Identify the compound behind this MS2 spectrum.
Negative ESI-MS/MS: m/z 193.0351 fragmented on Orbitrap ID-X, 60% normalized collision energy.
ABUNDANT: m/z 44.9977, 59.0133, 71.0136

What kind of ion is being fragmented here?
[M-H]-
Monoisotopic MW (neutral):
194.0427
Which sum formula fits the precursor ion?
C6H9O7-
Assign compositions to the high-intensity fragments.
71.0136 C3H3O2-, 59.0133 C2H3O2-, 44.9977 CHO2-
What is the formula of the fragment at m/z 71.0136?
C3H3O2-
Single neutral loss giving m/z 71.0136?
C3H6O5
Any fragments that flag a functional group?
59.0133 = acetate or sugar cross-ring ion
Which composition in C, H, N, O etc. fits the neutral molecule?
C6H10O7
Double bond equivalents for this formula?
2
Ontology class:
Organooxygen compounds / Carbohydrates and carbohydrate conjugates
Where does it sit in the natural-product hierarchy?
Carbohydrates; Saccharides; Monosaccharides
Moieties:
carboxylic acid, aldehyde, alcohol
Proposed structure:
O=CC(O)C(O)C(O)C(O)C(=O)O
What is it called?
(2S,3S,4S,5S)-2,3,4,5-tetrahydroxy-6-oxohexanoic acid
What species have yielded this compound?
Homo sapiens
